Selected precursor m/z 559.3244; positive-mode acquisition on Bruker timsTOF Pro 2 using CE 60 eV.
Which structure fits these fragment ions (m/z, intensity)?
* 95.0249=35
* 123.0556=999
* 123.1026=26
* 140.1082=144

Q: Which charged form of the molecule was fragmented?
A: [2M+H]+
Q: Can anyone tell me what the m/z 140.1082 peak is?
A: C8H14NO+
Q: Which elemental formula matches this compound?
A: C14H21N3O3
Q: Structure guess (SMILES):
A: CCn1cc(C(=O)N2CCCCC2CCC(=O)O)cn1
